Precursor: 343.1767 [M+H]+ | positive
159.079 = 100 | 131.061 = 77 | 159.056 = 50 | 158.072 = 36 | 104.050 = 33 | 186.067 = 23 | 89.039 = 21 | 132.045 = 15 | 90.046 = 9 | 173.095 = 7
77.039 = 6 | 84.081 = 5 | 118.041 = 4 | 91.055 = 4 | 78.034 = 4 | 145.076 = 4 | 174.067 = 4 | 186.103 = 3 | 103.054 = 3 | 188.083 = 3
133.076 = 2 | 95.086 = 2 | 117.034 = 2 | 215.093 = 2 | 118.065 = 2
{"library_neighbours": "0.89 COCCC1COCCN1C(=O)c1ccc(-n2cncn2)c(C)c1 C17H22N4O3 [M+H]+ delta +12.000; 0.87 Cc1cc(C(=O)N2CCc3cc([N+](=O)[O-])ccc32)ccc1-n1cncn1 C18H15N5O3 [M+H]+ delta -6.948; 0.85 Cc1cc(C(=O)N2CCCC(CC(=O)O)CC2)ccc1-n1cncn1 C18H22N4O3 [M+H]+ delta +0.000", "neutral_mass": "342.1692", "candidate_formulas": "C18H22N4O3 (+0.7 ppm), C16H27N2O4P (-4.2 ppm), C18H22F4N2 (-7.3 ppm), C15H26N4O3S (-9.2 ppm); 49 CHNOPSFCl formulas within 10 ppm", "formula": "C18H22N4O3", "fragments": "186.067 C10H8N3O+; 159.079 C11H11O+; 158.072 C9H8N3+; 104.050 C7H6N+; 89.039 C7H5+", "groups": "carboxylic acid; amide; benzene ring; piperidine", "smiles": "n1cncn1-c1ccc(C(=O)N2CCCCC2CCC(=O)O)c(C)c1", "instrument": "Bruker timsTOF Pro 2", "collision_energy": "60 eV", "ccs": "189.4"}
